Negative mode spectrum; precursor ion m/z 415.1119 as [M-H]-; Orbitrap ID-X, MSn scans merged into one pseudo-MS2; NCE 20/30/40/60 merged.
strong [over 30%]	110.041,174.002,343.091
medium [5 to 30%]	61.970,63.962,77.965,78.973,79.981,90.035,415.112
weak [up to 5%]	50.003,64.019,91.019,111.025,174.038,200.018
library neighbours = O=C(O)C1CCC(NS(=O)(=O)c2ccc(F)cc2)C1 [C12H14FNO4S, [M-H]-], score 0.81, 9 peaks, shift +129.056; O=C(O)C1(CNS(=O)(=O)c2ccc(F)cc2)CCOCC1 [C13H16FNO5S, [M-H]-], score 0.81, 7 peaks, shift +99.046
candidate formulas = C15H22FN6O3PS (-1.0 ppm), C21H21FN2O4S (-3.4 ppm), C18H31Cl2FOS2 (+3.4 ppm); 107 CHNOPSFCl formulas within 5 ppm
formula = C21H21FN2O4S
precursor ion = C21H20FN2O4S-
class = Carbazoles
name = Ramatroban
smiles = O=C(O)CCn1c2c(c3ccccc31)CC(NS(=O)(=O)c1ccc(F)cc1)CC2
